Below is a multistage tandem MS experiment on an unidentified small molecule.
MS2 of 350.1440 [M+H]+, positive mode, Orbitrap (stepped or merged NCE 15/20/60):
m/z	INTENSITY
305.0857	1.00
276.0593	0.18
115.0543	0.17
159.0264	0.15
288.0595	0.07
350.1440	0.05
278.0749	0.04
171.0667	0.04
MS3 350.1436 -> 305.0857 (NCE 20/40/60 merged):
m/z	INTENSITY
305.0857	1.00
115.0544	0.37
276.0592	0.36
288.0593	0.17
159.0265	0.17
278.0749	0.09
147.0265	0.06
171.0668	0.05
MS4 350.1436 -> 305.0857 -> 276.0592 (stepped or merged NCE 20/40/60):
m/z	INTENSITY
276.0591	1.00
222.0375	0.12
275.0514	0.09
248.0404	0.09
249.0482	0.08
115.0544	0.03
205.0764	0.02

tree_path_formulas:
C19H20N5S+ -(C2H7N)-> C17H13N4S+ -(CH3N)-> C16H10N3S+
{"formula": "C19H19N5S", "smiles": "n1ccc2c(NCC(c3csc4ccccc34)N(C)C)ncnc2c1", "name": "N-[2-(1-benzothiophen-3-yl)-2-(dimethylamino)ethyl]pyrido[3,4-d]pyrimidin-4-amine"}
